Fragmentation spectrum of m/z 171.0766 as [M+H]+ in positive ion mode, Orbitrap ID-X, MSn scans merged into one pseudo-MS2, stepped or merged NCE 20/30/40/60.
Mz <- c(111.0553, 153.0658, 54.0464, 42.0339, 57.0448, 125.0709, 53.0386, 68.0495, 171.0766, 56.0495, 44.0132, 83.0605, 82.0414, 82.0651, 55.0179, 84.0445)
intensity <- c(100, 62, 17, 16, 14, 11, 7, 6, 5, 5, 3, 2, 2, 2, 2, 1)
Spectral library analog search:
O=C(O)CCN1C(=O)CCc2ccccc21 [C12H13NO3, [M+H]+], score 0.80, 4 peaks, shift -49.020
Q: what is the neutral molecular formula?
C7H10N2O3
The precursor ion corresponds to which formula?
C7H11N2O3+
Annotated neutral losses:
H2O (water) to 153.0658, CH2O2 (formic acid (or H2O + CO)) to 125.0709, C2H4O2 (acetic acid) to 111.0553
Q: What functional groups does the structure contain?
carboxylic acid; lactam
Translate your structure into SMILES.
CC1=NNC(=O)C1CCC(=O)O
